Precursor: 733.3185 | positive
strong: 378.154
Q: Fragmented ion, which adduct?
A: [2M+Na]+
Q: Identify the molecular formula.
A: C18H21N5O3
Q: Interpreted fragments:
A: 378.154 C18H21N5NaO3+
Q: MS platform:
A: Bruker timsTOF Pro 2
Q: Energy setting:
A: 20/40/60 eV combined
Q: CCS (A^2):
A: 254.5
